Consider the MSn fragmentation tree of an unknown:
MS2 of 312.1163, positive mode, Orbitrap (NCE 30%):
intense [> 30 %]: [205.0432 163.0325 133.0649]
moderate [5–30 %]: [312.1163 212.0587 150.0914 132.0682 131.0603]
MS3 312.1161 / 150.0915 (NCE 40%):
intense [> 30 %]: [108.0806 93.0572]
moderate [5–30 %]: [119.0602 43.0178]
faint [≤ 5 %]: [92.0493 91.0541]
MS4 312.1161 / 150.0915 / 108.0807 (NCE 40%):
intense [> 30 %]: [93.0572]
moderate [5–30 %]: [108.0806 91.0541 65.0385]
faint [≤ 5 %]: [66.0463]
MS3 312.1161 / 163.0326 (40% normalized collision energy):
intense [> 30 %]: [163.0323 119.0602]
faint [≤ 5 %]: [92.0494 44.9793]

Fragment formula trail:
C17H18N3OS+, minus C8H6N2S gives C9H12NO+, minus C2H2O gives C7H10N+
C17H18N3OS+, minus C9H11NO gives C8H7N2S+
Adduct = [M+H]+
Formula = C17H17N3OS
Smiles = Cc1ccc(NC(=O)CSCc2nc3ccccc3[nH]2)cc1
